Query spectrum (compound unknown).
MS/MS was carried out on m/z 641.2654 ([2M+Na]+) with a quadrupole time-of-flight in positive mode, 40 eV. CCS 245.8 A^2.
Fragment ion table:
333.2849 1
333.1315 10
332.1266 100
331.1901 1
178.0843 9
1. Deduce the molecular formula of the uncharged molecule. C16H20FNO4
2. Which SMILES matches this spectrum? O=C(O)CCN(CC1CCCO1)C(=O)c1cc(C)ccc1F
3. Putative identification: 3-[1-(2-fluoro-5-methylphenyl)-N-[(oxolan-2-yl)methyl]formamido]propanoic acid
